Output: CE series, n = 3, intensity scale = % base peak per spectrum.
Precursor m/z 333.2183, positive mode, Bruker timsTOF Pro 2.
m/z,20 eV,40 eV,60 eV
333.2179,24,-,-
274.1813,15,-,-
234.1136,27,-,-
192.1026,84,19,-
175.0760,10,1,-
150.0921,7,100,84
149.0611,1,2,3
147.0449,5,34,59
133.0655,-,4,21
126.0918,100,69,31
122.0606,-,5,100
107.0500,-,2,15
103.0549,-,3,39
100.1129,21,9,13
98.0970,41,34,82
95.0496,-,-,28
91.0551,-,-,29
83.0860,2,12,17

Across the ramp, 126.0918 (C7H12NO+) is the base peak at the low end and 122.0606 (C7H8NO+) at the high end.
Question: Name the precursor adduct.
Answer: [M+H]+
Question: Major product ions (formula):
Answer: 274.1813 C17H24NO2+; 234.1136 C13H16NO3+; 192.1026 C11H14NO2+; 150.0921 C9H12NO+; 147.0449 C9H7O2+; 133.0655 C9H9O+; 126.0918 C7H12NO+; 122.0606 C7H8NO+
Question: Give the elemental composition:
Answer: C19H28N2O3
Question: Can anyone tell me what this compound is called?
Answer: N-[1-(2-ethoxyphenyl)-3-(2-methylpiperidin-1-yl)-3-oxopropyl]acetamide
Question: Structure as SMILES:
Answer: CCOc1ccccc1C(CC(=O)N1CCCCC1C)NC(C)=O
